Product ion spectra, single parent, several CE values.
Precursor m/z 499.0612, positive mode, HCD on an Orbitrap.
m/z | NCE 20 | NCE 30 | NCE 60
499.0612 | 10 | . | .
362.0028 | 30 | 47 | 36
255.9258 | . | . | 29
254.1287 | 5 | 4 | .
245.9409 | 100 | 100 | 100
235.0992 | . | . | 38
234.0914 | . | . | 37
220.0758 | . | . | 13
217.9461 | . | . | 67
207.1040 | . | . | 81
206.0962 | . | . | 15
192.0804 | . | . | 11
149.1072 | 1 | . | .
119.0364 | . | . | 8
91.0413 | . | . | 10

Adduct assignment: [M+H]+. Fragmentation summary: 362.0028 C16H13INO+; 255.9258 C8H3INO+; 245.9409 C7H5INO+; 234.0914 C16H12NO+; 217.9461 C6H5IN+; 207.1040 C15H13N+; 206.0962 C15H12N+. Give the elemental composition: C22H19IN4O2. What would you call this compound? N-(2-(2,4-dimethylphenyl)-6-iodo-4-oxo-1,4-dihydro-3(2H)-quinazolinyl)isonicotinamide. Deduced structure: Cc1ccc(C2Nc3ccc(I)cc3C(=O)N2NC(=O)c2ccncc2)c(C)c1.
